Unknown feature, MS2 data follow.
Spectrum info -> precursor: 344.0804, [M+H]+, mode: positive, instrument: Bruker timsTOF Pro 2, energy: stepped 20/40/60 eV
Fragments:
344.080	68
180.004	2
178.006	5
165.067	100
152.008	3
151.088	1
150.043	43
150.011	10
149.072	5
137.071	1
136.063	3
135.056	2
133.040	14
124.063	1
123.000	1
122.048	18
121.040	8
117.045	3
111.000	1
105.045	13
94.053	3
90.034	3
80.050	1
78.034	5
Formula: C17H14ClN3O3
Smiles: COc1ccc(NC(=O)c2cc(-c3cccc(Cl)c3)no2)c(C)n1
